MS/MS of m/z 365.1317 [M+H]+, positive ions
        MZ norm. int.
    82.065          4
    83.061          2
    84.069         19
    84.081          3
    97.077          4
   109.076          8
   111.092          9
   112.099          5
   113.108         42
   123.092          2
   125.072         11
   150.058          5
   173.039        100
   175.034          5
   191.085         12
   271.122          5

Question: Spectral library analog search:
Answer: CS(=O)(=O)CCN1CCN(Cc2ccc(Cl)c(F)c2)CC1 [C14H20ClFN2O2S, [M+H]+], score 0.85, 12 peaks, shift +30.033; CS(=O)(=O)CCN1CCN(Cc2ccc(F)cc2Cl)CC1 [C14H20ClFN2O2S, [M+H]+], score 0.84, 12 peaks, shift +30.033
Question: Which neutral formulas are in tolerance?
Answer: C13H24N4O4S2 (+1.4 ppm), C8H20Cl2F2N10 (+7.3 ppm), C9H22ClFN6O6 (-8.0 ppm); 113 CHNOPSFCl formulas within 10 ppm
Question: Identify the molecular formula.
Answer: C13H24N4O4S2
Question: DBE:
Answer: 4
Question: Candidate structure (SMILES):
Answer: O=S(=O)(c1c(C)nn(C)c1C)N1CCN(CCS(C)(=O)=O)CC1
Question: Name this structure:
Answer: 1-(2-methanesulfonylethyl)-4-[(1,3,5-trimethyl-1H-pyrazol-4-yl)sulfonyl]piperazine
Question: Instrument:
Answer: Bruker timsTOF Pro 2
Question: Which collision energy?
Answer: 40 eV
Question: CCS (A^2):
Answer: 185.0
